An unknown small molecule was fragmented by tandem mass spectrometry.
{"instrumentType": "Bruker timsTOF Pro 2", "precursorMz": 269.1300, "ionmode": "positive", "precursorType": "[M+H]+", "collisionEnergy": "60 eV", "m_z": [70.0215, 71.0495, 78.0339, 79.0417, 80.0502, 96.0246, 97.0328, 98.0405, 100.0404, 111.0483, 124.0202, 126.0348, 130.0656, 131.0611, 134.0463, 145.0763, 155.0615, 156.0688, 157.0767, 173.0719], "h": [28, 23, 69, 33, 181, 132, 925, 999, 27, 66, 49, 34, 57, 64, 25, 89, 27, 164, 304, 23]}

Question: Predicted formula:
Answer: C13H17FN2O3
Question: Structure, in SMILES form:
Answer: COCC1CC(OC)CN1C(=O)c1ccncc1F
